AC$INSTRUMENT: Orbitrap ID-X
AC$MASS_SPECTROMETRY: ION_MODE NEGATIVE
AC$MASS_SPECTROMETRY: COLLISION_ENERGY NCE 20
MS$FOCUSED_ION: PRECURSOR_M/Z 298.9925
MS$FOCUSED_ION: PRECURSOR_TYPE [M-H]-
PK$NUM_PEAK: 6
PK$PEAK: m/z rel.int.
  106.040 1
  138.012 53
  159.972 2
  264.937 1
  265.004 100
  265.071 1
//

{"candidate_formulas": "C13H7ClF2O4 (-1.1 ppm), C12H7F3N2S2 (-1.7 ppm), C11H10Cl2N4S (-1.8 ppm); 37 CHNOPSFCl formulas within 5 ppm", "formula": "C11H10Cl2N4S", "fragments": "265.004 C11H7Cl2N4-, 138.012 C7H5ClN-", "groups": "aniline nitrogen, benzene ring, pyrazole, aryl chloride", "smiles": "Cc1cc2n(n1)SC(Nc1cc(Cl)ccc1Cl)N2", "name": "N-(2,5-dichlorophenyl)-6-methyl-1,2-dihydropyrazolo[1,5-b][1,2,4]thiadiazol-2-amine"}
